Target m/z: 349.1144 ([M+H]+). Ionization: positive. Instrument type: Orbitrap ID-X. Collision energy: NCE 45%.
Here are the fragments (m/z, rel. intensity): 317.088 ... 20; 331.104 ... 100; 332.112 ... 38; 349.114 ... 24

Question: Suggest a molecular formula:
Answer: C21H14F2N2O
Question: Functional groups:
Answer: benzene ring, pyridine, aryl fluoride
Question: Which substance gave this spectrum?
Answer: p38 MAPK-IN-1
Question: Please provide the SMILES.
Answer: c1cc2c(-c3ccc(F)cc3F)ccnc2c(-c2ccccc2C)[n+]1[O-]
